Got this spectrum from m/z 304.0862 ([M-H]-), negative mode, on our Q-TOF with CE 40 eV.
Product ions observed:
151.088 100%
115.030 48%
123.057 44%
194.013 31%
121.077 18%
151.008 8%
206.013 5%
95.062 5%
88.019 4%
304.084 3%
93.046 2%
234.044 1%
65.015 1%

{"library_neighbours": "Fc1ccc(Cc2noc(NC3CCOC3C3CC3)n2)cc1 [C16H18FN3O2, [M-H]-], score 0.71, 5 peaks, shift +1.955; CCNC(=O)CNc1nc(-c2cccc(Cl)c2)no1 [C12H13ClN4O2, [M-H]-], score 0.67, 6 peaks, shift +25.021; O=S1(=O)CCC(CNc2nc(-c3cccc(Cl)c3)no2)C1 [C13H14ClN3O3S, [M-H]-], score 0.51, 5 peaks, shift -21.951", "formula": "C15H16ClN3O2", "precursor_ion": "C15H15ClN3O2-", "smiles": "n1oc(NC2CCOC2C2CC2)nc1-c1cccc(Cl)c1"}
